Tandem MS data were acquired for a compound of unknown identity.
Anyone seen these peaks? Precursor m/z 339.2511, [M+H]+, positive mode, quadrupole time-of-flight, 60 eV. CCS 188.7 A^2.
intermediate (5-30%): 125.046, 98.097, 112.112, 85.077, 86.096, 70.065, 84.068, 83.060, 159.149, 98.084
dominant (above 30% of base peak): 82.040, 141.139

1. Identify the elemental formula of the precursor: C16H31N6O2+
2. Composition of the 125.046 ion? C4H5N4O+
3. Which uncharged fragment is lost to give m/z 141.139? C8H14N4O2
4. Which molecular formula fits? C16H30N6O2
5. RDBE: 5
6. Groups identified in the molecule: alcohol, tertiary amine, urea, piperazine
7. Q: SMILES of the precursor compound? CC(C)(O)CN1CCN(C(=O)NCc2ncnn2C(C)(C)C)CC1
